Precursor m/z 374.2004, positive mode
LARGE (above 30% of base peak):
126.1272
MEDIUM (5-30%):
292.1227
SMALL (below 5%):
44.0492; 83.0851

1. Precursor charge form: [M+H]+
2. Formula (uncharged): C19H27N5OS
3. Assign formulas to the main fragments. 292.1227 C13H18N5OS+; 126.1272 C8H16N+; 44.0492 C2H6N+
4. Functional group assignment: tertiary amine, thioether, pyridine
5. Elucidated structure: CN(Cc1nc(-c2ccc(N3CCSCC3)nc2)no1)C1CCCCC1
6. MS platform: Orbitrap ID-X
7. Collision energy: NCE 30%
